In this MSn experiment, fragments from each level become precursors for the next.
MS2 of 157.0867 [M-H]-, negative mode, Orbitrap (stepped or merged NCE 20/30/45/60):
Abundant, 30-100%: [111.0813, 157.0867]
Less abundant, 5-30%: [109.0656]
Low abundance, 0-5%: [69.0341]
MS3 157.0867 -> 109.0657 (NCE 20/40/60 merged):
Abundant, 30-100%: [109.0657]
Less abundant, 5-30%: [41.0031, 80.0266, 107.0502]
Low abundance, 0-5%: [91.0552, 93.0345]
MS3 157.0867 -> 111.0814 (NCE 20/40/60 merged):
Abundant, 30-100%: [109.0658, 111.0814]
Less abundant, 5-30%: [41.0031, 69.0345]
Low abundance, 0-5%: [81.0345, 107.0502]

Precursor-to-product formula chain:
C8H13O3- -(CH4O2)-> C7H9O-
C8H13O3- -(CH2O2)-> C7H11O-
{"formula": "C8H14O3", "smiles": "CC1CCC(O)(C(=O)O)CC1", "name": "1-hydroxy-4-methylcyclohexane-1-carboxylic acid"}
